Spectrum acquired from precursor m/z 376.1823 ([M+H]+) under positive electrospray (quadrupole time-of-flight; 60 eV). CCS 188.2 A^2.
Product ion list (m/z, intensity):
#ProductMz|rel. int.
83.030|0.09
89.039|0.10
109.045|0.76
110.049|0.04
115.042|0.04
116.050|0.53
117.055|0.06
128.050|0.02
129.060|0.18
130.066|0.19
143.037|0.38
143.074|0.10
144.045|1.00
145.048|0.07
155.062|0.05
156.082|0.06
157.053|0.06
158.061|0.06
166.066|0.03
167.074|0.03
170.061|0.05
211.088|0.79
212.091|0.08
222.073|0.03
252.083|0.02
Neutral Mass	375.1747
Fragments	211.088 C13H11N2O+, 144.045 C9H6NO+, 143.037 C9H5NO+, 109.045 C7H6F+, 89.039 C7H5+
Diagnostic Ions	109.045 = fluorobenzyl
Formula	C23H22FN3O
Rdbe	14
Groups	amide; nitrile; benzene ring; indole; aryl fluoride
Smiles	c1cc(CN(C(=O)c2cn(CCCC#N)c3ccccc23)C2CC2)ccc1F
